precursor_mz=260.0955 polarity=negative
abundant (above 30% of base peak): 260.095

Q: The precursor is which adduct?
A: [M-H]-
Q: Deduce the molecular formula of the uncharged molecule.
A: C14H16ClN3
Q: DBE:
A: 8
Q: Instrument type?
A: Orbitrap ID-X
Q: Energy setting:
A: NCE 20/45/60 merged
